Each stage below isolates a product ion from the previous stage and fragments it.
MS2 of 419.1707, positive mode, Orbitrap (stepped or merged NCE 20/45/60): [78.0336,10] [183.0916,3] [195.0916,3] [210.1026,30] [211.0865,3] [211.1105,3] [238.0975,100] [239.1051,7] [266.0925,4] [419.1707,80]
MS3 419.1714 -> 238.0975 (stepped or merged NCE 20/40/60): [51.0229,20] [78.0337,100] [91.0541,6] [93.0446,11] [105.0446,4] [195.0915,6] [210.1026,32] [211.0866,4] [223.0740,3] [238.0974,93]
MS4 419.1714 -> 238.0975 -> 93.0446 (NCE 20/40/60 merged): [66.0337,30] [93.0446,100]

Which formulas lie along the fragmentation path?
C23H23N4O4+ -(C9H11NO3)-> C14H12N3O+
Q: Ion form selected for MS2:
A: [M+H]+
Q: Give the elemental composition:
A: C23H22N4O4
Q: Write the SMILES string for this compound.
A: COc1ccc(OC)c(NC(=O)Cn2c(=O)n(-c3ccc(C)cc3)c3ncccc32)c1
Q: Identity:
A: N-(2,5-DIMETHOXYPHENYL)-2-[3-(4-METHYLPHENYL)-2-OXO-1H,2H,3H-IMIDAZO[4,5-B]PYRIDIN-1-YL]ACETAMIDE
